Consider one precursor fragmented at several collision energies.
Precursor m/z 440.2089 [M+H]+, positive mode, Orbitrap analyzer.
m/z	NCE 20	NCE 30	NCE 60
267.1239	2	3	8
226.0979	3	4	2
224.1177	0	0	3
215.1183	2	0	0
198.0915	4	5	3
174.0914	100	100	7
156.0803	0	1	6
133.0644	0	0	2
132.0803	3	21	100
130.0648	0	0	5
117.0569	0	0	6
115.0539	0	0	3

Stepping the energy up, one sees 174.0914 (C11H12NO+) lose its lead to 132.0803 (C9H10N+).
fragments: 174.0914 C11H12NO+, 132.0803 C9H10N+
formula: C26H25N5O2
smiles: CC(=O)N1CCC(NC(=O)c2cc(-c3ccccc3)nc3c2c(C)nn3C)c2ccccc21
